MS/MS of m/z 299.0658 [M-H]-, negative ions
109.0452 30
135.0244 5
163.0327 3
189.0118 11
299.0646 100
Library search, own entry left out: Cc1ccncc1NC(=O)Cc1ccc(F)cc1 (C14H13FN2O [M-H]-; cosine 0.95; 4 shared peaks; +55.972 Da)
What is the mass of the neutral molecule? 300.0733
What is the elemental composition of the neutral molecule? C16H13FN2OS
Sum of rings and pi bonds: 11
Please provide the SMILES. Cc1nc2ccc(NC(=O)Cc3ccc(F)cc3)cc2s1
MS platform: Orbitrap ID-X
Collision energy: NCE 20%
